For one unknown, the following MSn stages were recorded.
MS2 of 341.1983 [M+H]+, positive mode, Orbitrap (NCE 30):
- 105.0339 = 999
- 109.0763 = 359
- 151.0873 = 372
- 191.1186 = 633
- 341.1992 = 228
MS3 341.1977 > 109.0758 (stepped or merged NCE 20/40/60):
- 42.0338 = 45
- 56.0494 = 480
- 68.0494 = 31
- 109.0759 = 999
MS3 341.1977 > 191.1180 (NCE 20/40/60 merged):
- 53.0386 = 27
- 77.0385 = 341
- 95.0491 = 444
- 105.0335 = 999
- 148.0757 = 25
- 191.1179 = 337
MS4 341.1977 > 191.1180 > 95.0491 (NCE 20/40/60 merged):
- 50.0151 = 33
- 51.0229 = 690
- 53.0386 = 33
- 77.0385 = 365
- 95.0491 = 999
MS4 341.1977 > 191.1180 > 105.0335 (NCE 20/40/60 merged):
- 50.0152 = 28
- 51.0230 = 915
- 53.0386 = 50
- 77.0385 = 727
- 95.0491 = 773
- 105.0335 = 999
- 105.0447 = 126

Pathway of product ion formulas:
C19H25N4O2+ -(C13H16N2O2)-> C6H9N2+
C19H25N4O2+ -(C8H10N2O)-> C11H15N2O+ -(C5H8N2)-> C6H7O+
C19H25N4O2+ -(C8H10N2O)-> C11H15N2O+ -(C4H10N2)-> C7H5O+
{"formula": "C19H24N4O2", "smiles": "Cc1c(CCC(=O)N2CCN(C(=O)c3ccccc3)CC2)cnn1C"}
